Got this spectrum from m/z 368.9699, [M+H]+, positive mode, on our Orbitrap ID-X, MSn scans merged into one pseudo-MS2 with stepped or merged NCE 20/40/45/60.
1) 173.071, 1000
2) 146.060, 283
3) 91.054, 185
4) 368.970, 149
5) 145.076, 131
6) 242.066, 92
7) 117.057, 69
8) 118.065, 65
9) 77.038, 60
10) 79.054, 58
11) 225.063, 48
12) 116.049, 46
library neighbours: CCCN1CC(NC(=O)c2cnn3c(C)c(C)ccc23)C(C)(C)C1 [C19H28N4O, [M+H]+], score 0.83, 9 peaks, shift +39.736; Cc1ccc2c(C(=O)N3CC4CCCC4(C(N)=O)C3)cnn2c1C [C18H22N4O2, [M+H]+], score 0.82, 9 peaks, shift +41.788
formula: C11H8F3IN2O
precursor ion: C11H9F3IN2O+
groups: benzene ring; pyrazole; trifluoromethyl
smiles: Cc1cc(I)ccc1-n1[nH]c(C(F)(F)F)cc1=O
